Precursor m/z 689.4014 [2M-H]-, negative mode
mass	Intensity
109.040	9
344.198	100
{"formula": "C19H27N3O3", "fragments": "344.198 C19H26N3O3-; 109.040 C5H5N2O-", "groups": "amide; pyridine", "smiles": "O=C(CC1CCCC1)NC1CCC(C(=O)Nc2cnccc2O)CC1", "instrument": "Bruker timsTOF Pro 2", "collision_energy": "stepped 20/40/60 eV", "ccs": "274.7"}
